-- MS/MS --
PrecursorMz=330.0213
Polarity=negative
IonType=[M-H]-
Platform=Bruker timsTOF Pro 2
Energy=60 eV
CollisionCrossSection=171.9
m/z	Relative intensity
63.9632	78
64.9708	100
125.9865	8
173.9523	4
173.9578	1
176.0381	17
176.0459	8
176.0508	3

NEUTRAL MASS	331.0281
PRECURSOR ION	C13H13ClNO5S-
FRAGMENTS	176.0381 C6H10NO3S-, 64.9708 HO2S-, 63.9632 O2S-
FORMULA	C13H14ClNO5S
RDBE	7
GROUPS	carboxylic acid, sulfonamide, benzene ring, pyrrolidine, aryl chloride
NAME	3-[(3aR,6aS)-hexahydro-1H-furo[3,4-c]pyrrole-5-sulfonyl]-5-chlorobenzoic acid
SMILES	O=C(O)c1cc(Cl)cc(S(=O)(=O)N2CC3COCC3C2)c1
